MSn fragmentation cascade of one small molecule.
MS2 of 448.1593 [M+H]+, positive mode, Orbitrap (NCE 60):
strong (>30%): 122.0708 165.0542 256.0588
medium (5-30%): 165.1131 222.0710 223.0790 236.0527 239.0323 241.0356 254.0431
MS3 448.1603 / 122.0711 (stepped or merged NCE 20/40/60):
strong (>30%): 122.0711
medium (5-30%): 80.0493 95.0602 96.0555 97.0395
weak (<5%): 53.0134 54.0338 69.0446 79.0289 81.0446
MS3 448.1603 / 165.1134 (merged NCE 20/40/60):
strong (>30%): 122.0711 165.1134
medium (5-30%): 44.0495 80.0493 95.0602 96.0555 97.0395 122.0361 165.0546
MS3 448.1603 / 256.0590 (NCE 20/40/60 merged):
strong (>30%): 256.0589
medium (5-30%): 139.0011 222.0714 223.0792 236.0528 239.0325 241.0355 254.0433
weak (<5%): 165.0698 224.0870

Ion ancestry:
C24H23FN5OS+, minus C18H15FN2OS gives C6H8N3+
C24H23FN5OS+, minus C16H10FNOS gives C8H13N4+
C24H23FN5OS+, minus C9H12N4O gives C15H11FNS+
formula: C24H22FN5OS
name: 2-{2-[(3-FLUOROPHENYL)SULFANYL]-1H-INDOL-3-YL}-1-[4-(PYRIMIDIN-2-YL)PIPERAZIN-1-YL]ETHAN-1-ONE
smiles: c1ccnc(N2CCN(C(=O)Cc3c(Sc4cccc(F)c4)[nH]c4ccccc34)CC2)n1
